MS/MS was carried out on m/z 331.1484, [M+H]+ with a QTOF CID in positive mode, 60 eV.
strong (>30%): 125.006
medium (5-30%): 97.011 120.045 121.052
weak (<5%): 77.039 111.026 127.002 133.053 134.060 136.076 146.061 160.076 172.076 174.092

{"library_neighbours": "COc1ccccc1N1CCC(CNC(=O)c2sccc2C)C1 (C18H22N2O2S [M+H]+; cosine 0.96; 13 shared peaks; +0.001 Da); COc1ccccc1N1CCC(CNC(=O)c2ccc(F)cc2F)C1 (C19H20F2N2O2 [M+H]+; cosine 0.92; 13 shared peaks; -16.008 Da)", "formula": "C18H22N2O2S", "precursor_ion": "C18H23N2O2S+", "rdbe": "9", "smiles": "COc1ccccc1N1CCC(CNC(=O)c2ccc(C)s2)C1"}
